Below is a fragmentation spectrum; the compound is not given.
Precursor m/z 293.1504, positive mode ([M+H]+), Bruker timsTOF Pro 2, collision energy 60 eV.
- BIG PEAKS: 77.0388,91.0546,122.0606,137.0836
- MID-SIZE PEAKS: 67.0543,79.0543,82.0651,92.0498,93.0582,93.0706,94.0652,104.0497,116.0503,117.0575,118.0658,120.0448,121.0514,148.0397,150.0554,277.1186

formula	C15H20N2O4
smiles	CC(C)c1cc(C(=O)N2CC(C)C(C(=O)O)C2)cc(O)n1
